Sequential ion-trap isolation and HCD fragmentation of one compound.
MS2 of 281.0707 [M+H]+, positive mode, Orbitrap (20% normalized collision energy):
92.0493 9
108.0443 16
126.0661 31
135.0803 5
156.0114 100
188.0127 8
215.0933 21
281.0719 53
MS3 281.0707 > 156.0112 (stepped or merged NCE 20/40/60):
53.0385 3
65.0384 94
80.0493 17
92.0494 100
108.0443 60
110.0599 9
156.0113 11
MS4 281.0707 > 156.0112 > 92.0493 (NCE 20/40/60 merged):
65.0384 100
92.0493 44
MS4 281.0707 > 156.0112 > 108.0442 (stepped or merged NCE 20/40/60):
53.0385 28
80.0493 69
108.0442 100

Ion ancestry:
C11H13N4O3S+ -(C5H7N3O)-> C6H6NO2S+ -(O2S)-> C6H6N+
C11H13N4O3S+ -(C5H7N3O)-> C6H6NO2S+ -(OS)-> C6H6NO+
1. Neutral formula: C11H12N4O3S
2. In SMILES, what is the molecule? COc1cc(NS(=O)(=O)c2ccc(N)cc2)ncn1
3. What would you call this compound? sulfamonomethoxine
